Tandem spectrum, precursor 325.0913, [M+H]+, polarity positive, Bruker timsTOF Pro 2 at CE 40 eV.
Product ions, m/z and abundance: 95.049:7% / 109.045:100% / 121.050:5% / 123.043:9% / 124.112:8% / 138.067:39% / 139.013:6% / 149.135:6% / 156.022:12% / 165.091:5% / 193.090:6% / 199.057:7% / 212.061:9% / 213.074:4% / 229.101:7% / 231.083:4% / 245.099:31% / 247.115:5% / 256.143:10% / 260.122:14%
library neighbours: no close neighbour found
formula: C16H17FO4S
fragments: 138.067 C8H10O2+, 109.045 C7H6F+
diagnostic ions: 109.045 = fluorobenzyl
smiles: c1(OC)cc(S(=O)(=O)Cc2ccccc2F)c(C)cc1OC
